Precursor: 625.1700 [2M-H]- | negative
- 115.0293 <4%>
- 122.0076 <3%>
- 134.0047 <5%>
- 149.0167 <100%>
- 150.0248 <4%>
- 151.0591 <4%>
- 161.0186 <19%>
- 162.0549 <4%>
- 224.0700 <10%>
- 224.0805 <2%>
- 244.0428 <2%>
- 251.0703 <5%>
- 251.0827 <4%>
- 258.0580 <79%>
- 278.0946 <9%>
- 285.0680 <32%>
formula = C16H15N3O2S
fragments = 162.0549 C9H8NO2-, 161.0186 C8H5N2S-, 149.0167 C7H5N2S-
smiles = c12sc(N)c(C#N)c1CCN(C(=O)c1ccc(C)c(O)c1)C2
instrument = Bruker timsTOF Pro 2
collision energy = 60 eV
ccs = 254.6
